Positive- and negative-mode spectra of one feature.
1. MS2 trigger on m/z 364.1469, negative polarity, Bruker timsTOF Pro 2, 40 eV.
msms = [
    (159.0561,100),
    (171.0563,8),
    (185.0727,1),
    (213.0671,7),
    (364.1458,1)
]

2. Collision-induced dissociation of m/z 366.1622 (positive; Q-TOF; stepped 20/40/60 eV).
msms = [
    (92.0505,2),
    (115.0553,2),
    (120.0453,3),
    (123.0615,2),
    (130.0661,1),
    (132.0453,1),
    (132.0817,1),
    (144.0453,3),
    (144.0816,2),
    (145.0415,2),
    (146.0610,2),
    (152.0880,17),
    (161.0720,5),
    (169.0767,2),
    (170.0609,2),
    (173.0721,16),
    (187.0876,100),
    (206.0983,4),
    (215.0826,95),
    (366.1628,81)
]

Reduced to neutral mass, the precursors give 365.1542 from 364.1469 as [M-H]-, 365.1549 from 366.1622 as [M+H]+.
- Formula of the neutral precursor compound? C21H20FN3O2
- Exercise: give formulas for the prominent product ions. from the [M+H]+ precursor, 215.0826 C12H11N2O2+, 206.0983 C12H13FNO+, 152.0880 C9H11FN+
- Suggested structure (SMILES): O=C(CCCc1nc2ccccc2c(=O)[nH]1)N1CCc2cc(F)ccc2C1
